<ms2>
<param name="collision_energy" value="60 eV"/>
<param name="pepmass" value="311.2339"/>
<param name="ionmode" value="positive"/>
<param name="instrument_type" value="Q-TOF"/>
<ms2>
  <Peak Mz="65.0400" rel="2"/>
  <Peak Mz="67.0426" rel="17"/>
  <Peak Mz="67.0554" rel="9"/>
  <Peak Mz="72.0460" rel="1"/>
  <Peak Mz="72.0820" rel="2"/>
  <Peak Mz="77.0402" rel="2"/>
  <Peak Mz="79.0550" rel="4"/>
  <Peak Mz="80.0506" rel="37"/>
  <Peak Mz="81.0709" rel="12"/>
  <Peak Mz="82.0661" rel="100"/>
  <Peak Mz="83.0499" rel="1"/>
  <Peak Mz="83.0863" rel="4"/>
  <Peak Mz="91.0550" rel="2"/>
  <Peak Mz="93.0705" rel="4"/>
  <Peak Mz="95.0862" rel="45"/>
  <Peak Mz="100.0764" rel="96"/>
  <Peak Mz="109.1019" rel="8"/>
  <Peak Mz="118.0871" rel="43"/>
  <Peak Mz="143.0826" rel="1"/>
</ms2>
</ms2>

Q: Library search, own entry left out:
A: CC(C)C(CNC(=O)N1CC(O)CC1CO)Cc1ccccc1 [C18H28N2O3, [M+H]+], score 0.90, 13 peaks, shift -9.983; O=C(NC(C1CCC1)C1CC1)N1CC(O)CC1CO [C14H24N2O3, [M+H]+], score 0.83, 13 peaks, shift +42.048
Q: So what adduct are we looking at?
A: [M+H]+
Q: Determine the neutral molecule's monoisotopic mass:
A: 310.2256
Q: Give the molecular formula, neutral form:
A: C17H30N2O3
Q: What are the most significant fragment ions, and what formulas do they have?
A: 118.0871 C5H12NO2+; 100.0764 C5H10NO+; 95.0862 C7H11+; 82.0661 C5H8N+; 80.0506 C5H6N+
Q: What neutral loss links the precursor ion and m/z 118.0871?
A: C12H19NO
Q: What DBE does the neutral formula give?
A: 4
Q: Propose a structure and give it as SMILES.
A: O=C(NC1CCC2(CCCCC2)CC1)N1CC(O)CC1CO
